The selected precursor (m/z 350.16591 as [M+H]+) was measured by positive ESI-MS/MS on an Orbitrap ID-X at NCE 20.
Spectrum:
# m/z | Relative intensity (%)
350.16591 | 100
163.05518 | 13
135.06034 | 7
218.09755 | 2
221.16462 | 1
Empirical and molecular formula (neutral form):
C21H20FN3O
Putative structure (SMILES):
Cc1nc2ccccc2n1C1CN(C(=O)C2(c3ccc(F)cc3)CC2)C1
